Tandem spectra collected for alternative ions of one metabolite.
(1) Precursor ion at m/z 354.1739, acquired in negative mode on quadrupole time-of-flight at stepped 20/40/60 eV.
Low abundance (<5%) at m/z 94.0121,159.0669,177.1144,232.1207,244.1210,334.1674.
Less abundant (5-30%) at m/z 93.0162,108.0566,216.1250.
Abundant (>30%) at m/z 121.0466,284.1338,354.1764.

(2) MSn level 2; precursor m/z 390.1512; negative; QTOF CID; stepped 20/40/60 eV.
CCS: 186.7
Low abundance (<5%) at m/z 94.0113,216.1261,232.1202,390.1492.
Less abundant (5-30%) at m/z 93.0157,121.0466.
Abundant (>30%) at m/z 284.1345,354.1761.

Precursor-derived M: 355.1812 from 354.1739 as [M-H]-, 355.1818 from 390.1512 as [M+Cl]-.
FORMULA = C16H23F2N5O2
FRAGMENTS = from the [M-H]- precursor, 284.1338 C12H16F2N5O-, 216.1250 C11H14N5-, 121.0466 C5H7F2O-, 108.0566 C5H6N3-, 93.0162 C3H3F2O-
SMILES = Cc1nnc(C2CN(C)CC23CN(C(=O)C(F)(F)C2(O)CCC2)C3)[nH]1
